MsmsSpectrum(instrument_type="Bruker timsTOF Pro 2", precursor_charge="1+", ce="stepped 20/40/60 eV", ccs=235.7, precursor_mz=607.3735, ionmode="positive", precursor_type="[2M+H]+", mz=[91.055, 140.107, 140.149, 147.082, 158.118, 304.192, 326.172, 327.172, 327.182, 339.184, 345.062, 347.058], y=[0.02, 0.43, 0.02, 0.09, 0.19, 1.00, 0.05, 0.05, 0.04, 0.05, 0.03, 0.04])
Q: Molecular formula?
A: C18H25NO3
Q: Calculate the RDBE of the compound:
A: 7
Q: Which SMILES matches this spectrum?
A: O=C(CCCc1ccccc1)N1CCCCC1CCC(=O)O
Q: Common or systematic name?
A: 3-[1-(4-phenylbutanoyl)piperidin-2-yl]propanoic acid
